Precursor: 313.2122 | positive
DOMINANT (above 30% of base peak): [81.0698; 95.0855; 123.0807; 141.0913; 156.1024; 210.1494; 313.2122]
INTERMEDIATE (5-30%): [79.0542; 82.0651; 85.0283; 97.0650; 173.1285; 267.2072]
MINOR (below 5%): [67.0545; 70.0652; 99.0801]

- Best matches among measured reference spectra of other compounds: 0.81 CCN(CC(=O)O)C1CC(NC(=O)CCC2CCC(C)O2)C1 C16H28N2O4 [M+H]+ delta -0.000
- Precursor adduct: [M+H]+
- Candidate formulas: C16H28N2O4 (+0.1 ppm), C9H25FN8O3 (+5.0 ppm), C19H27F3 (-5.0 ppm); 17 CHNOPSFCl formulas within 10 ppm
- What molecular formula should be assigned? C16H28N2O4
- Annotated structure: CCN(CC(=O)O)C1CC(NC(=O)CCC2CCCCO2)C1
- Compound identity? 2-[ethyl({3-[3-(oxan-2-yl)propanamido]cyclobutyl})amino]acetic acid
- Instrument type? Bruker timsTOF Pro 2
- Which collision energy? stepped 20/40/60 eV
- Collision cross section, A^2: 183.3
